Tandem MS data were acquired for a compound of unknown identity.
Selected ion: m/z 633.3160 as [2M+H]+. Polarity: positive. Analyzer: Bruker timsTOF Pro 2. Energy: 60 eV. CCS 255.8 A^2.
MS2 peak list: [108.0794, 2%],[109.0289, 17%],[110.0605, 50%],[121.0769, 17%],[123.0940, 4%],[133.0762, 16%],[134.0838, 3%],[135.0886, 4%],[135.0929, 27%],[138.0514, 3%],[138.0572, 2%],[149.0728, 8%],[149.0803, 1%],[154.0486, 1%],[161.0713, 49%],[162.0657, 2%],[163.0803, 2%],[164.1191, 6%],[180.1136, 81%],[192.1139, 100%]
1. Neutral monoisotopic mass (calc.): 316.1535
2. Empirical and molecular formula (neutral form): C16H20N4O3
3. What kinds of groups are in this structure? amide; lactam; furan; pyrazole
4. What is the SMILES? c1coc(C(=O)NCC2CC(=O)N(C)C2c2cnn(C)c2)c1C
